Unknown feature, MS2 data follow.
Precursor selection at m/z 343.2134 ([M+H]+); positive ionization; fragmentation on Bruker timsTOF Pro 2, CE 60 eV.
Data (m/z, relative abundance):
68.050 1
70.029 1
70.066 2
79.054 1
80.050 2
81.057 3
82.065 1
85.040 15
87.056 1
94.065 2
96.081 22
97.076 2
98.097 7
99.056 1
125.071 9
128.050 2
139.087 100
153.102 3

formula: C19H26N4O2
groups: amide, tertiary amine, urea, benzene ring, piperidine
smiles: c12ccccc1CCN2C(=O)CCN1CCC(N2CCNC2=O)CC1
